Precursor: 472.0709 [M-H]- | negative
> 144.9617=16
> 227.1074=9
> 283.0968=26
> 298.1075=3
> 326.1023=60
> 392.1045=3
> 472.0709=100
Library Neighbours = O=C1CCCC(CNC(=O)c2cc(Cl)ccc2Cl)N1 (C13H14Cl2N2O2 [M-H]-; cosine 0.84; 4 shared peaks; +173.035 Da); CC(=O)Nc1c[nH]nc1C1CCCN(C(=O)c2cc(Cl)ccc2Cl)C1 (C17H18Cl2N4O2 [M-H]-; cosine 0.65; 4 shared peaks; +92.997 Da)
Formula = C24H21Cl2NO5
Precursor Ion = C24H20Cl2NO5-
Fragments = 326.1023 C18H16NO5-, 283.0968 C17H15O4-, 144.9617 C6H3Cl2-
Smiles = OC(=O)C(Cc1ccc(-c2c(OC)cccc2OC)cc1)NC(=O)c1c(Cl)cccc1Cl
Instrument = Orbitrap ID-X
Collision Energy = NCE 20%
